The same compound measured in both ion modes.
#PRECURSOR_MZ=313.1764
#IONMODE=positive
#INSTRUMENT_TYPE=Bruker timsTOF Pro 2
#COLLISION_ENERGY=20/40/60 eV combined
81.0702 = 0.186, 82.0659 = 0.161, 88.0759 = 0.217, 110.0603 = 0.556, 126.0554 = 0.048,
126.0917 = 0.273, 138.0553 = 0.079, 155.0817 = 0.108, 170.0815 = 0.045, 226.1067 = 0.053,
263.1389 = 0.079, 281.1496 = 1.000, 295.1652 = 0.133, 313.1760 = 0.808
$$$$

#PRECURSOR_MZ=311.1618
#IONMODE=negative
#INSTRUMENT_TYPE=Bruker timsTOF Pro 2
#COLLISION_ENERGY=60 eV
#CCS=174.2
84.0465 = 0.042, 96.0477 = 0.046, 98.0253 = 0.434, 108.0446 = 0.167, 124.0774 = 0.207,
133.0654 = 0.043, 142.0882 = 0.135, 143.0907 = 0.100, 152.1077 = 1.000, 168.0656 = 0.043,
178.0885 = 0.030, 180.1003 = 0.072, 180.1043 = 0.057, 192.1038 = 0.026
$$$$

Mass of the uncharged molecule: 312.1691 from 313.1764 as [M+H]+, 312.1691 from 311.1618 as [M-H]-.
Question: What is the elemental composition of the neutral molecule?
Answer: C15H24N2O5
Question: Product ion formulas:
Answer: from the [M+H]+ precursor, 281.1496 C14H21N2O4+, 126.0917 C7H12NO+, 110.0603 C6H8NO+, 88.0759 C4H10NO+, 81.0702 C6H9+
Question: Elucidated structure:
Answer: COCCN1CC(C(=O)NC2CCC(C(=O)O)CC2)CC1=O
